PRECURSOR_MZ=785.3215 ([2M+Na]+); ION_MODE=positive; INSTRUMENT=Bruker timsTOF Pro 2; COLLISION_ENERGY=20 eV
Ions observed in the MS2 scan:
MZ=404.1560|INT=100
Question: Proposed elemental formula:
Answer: C19H22F3N3O2
